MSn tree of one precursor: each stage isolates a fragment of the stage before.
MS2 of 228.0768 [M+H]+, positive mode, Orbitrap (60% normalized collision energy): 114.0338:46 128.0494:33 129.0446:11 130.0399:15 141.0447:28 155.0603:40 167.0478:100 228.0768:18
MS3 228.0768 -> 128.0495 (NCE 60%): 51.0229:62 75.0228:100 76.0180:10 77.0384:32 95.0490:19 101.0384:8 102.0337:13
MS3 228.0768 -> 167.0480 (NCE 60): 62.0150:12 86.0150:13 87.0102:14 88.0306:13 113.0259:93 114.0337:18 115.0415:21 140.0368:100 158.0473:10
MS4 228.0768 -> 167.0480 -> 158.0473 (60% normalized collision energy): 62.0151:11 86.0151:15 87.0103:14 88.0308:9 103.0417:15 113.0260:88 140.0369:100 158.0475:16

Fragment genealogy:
C12H10N3O2+ -(C2H5O2)-> C10H5N3+
Formula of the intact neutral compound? C12H9N3O2. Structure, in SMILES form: N#Cc1cccc(-n2nc(C(=O)O)cc2C)c1.
